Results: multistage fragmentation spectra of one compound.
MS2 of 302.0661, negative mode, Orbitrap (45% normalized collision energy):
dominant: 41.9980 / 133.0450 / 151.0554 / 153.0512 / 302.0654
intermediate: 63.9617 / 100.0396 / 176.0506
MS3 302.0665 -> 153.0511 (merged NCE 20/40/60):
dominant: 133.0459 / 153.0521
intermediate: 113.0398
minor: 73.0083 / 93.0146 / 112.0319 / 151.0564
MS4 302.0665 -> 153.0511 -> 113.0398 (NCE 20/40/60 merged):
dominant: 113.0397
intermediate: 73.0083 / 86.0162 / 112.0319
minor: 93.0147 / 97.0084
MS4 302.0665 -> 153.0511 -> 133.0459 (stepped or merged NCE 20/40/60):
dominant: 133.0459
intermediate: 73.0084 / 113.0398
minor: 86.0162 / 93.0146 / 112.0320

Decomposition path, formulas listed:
C13H14F2NO3S- -(C4H7NO3S)-> C9H7F2- -(F2H2)-> C9H5-
C13H14F2NO3S- -(C4H7NO3S)-> C9H7F2- -(FH)-> C9H6F-
Q: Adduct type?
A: [M-H]-
Q: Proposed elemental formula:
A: C13H15F2NO3S
Q: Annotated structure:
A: CCCS(=O)(=O)NC(=O)c1cc(C2CC2)c(F)cc1F
